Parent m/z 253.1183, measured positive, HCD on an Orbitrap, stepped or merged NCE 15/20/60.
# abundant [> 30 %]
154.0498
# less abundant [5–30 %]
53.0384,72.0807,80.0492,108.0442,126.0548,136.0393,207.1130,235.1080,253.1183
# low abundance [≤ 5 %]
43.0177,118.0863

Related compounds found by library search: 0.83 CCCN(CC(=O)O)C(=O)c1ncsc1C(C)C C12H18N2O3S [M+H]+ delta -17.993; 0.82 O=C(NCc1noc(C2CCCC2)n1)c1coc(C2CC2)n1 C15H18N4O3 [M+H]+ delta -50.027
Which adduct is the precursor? [M+H]+
Candidate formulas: C12H16N2O4 (+0.1 ppm), C12H22ClFS (-1.8 ppm), C7H17ClN6O2 (+3.5 ppm), C9H17FN2O5 (-4.5 ppm); 5 CHNOPSFCl formulas within 5 ppm
Which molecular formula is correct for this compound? C12H16N2O4
Anyone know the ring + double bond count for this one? 6
Please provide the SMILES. C(CC)N(CC(=O)O)C(=O)c1ccc(C)[nH]c1=O
Molecule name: 2-[1-(6-methyl-2-oxo-1,2-dihydropyridin-3-yl)-N-propylformamido]acetic acid
